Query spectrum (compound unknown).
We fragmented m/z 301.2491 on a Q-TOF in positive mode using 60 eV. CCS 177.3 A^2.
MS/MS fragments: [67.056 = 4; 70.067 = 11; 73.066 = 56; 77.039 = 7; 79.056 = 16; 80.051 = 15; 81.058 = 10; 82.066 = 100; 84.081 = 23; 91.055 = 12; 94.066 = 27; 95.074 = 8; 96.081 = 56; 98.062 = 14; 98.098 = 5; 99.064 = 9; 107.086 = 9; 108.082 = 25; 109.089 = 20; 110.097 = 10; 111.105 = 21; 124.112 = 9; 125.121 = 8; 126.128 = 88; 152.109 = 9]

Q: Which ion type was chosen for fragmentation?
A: [M+H]+
Q: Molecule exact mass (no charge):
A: 300.2413
Q: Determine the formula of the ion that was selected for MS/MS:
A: C16H33N2O3+
Q: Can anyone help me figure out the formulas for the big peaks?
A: 126.128 C8H16N+; 96.081 C6H10N+; 94.066 C6H8N+; 82.066 C5H8N+; 73.066 C4H9O+
Q: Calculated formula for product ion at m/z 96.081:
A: C6H10N+
Q: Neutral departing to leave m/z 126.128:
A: C8H17NO3
Q: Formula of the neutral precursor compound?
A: C16H32N2O3
Q: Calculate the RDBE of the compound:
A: 2
Q: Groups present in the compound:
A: methoxy; urea; morpholine
Q: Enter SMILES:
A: COC(CNC(=O)N1CC(C)(C)OC(C)(C)C1)C(C)(C)C
